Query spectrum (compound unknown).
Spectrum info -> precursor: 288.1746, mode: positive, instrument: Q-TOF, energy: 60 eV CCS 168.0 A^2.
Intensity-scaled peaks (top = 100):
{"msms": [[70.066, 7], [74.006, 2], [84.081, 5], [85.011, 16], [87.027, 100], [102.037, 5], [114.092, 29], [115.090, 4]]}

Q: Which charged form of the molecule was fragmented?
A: [M+H]+
Q: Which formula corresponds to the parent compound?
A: C13H25N3O2S
Q: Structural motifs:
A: tertiary amine; urea; thioether; morpholine
Q: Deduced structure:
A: CCNC(=O)N(CCN1CCOCC1)C1CCSC1
Q: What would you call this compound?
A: 3-ethyl-1-[2-(morpholin-4-yl)ethyl]-1-(thiolan-3-yl)urea
